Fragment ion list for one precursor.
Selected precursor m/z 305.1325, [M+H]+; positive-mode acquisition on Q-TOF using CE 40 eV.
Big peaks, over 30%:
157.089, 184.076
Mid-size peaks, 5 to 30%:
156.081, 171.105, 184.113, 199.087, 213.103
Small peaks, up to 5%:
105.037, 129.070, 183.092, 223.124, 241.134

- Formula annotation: C16H20N2O2S
- Candidate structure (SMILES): c1c(C)cc(C(=O)NCCCS(C)=O)c2nccc(C)c12
